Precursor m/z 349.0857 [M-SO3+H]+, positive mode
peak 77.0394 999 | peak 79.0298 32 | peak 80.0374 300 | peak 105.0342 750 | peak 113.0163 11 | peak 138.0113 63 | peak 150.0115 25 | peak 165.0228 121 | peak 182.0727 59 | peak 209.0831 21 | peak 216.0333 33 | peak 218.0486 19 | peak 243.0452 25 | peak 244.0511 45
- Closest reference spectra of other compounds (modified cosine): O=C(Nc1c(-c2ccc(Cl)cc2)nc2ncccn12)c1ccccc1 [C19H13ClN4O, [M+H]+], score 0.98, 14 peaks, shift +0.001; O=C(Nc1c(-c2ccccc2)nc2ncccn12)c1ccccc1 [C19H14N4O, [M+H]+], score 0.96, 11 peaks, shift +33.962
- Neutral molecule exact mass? 428.0364
- Proposed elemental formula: C18H18Cl2N2O4S
- What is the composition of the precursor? C18H19Cl2N2O+
- Inferred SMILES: O=C(NCc1cccc(Cl)c1)C1CN(S(=O)(=O)c2ccccc2Cl)CCO1
- Substance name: 4-(2-chlorobenzenesulfonyl)-N-[(3-chlorophenyl)methyl]morpholine-2-carboxamide
- Which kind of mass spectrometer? Bruker timsTOF Pro 2
- Which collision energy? 60 eV
